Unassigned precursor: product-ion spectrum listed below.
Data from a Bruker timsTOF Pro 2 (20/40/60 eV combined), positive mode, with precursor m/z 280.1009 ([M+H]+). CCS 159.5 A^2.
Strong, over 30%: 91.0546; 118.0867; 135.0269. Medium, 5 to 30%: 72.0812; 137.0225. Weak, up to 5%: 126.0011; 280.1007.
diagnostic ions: 91.0546 = benzyl/tropylium
formula: C14H17NO3S
rdbe: 7
groups: carboxylic acid; amide; thioether; benzene ring
smiles: CCCN(CC(=O)O)C(=O)C1CSc2ccccc21
